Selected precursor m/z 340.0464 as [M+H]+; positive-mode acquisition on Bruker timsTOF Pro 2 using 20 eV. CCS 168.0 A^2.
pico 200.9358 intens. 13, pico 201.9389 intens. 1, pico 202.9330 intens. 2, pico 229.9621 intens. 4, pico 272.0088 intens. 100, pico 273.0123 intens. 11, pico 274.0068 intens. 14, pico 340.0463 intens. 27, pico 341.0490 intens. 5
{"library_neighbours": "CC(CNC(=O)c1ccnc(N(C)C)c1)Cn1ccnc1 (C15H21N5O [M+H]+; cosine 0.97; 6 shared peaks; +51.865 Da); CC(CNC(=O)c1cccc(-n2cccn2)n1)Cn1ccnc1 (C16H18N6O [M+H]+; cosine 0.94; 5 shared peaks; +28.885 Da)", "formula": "C14H15BrFN3O", "fragments": "272.0088 C11H12BrFNO+, 229.9621 C8H6BrFNO+, 200.9358 C7H3BrFO+", "groups": "amide; benzene ring; imidazole; aryl fluoride; aryl bromide", "smiles": "C(C)(CNC(=O)c1cc(F)ccc1Br)Cn1ccnc1"}
